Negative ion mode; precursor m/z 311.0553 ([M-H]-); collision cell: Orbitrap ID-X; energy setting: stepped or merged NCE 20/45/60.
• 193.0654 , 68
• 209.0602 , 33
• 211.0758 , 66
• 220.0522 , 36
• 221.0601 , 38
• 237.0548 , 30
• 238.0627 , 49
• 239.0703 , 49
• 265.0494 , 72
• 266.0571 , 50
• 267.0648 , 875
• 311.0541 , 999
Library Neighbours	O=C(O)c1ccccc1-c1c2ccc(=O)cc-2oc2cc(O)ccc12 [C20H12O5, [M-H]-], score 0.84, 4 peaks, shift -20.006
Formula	C17H12O6
Neutral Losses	CO2 (carbon dioxide) to 267.0648, CH2O2 (formic acid (or H2O + CO)) to 265.0494
Class	Naphthalenecarboxylic acids and derivatives
Groups	carboxylic acid, phenol, benzene ring
Smiles	O=C(O)c1cc(-c2ccc(O)c(O)c2)c2cc(O)c(O)cc2c1
Name	KS IV
